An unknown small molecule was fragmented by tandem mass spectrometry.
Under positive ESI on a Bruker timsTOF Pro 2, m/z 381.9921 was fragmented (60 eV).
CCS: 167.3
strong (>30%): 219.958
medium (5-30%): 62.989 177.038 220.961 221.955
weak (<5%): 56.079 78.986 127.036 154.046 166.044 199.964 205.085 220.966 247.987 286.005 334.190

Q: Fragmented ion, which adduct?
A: [M+H]+
Q: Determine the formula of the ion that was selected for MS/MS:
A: C13H15BrF2NO3S+
Q: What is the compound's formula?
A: C13H14BrF2NO3S
Q: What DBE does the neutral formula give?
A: 6
Q: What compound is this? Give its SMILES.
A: CC(C(=O)N1CCCc2c(Br)c(F)cc(F)c21)S(C)(=O)=O
